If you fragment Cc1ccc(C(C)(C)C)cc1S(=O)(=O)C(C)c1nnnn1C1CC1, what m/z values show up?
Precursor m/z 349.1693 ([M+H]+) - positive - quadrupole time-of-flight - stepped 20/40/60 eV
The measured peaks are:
91.055	4	C7H7+
94.065	21
105.070	4
117.070	4
119.086	4
132.094	5	C10H12+
137.083	4	C6H9N4+
138.091	22
147.118	4	C11H15+
173.133	11
175.148	3
188.157	3
193.069	4	C11H13OS+
195.084	22	C11H15OS+
250.090	4
306.153	25
349.170	100	C17H25N4O2S+
Collision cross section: 181.4
